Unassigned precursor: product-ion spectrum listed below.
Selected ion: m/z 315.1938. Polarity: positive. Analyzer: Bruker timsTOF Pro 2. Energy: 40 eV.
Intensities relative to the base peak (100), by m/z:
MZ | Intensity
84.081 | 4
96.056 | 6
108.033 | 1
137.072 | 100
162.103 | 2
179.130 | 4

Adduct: [M+H]+
Formula: C16H22N6O
Groups: amide; piperidine; pyrazole
Smiles: CCCc1cc(C(=O)N2CCC(Nc3cccnn3)CC2)[nH]n1
